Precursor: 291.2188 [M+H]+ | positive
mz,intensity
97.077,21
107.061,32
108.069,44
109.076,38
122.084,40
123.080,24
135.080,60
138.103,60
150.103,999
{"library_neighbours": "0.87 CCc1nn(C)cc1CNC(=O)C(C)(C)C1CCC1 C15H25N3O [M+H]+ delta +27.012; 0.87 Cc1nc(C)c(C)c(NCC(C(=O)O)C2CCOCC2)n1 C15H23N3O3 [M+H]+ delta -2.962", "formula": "C16H26N4O", "precursor_ion": "C16H27N4O+", "fragments": "150.103 C8H12N3+, 138.103 C7H12N3+, 135.080 C9H11O+, 122.084 C7H10N2+, 108.069 C6H8N2+", "smiles": "CCc1cc(NCCC(=O)NC2CCCCC2)nc(C)n1", "instrument": "Bruker timsTOF Pro 2", "collision_energy": "60 eV", "ccs": "184.3"}
